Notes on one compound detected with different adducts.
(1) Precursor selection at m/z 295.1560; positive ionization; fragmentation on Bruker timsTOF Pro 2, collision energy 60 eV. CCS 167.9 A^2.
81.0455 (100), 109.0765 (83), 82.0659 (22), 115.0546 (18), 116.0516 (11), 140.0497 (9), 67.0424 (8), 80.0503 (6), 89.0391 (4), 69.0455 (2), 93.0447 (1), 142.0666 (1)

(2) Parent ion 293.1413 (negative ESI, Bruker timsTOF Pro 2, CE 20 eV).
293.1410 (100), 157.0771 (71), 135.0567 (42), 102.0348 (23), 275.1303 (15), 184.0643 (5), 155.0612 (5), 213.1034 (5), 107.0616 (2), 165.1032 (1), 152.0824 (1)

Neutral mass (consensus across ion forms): 294.1487 from 295.1560 as [M+H]+, 294.1486 from 293.1413 as [M-H]-
formula: C17H18N4O
fragments: from the [M-H]- precursor, 275.1303 C17H15N4-, 184.0643 C11H8N2O-, 157.0771 C10H9N2-, 135.0567 C7H7N2O-, 102.0348 C7H4N-
smiles: CC(Cc1cnc[nH]1)C(=O)NC1(c2cccc(C#N)c2)CC1
